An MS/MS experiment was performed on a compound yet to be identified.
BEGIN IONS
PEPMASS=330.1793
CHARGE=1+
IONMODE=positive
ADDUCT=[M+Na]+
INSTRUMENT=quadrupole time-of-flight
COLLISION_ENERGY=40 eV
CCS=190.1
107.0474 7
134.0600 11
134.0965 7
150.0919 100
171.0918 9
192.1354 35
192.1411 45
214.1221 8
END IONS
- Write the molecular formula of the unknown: C16H25N3O3
- Structure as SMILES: CCCOc1cc(C)ccc1NC(C)C(=O)NC(=O)NCC
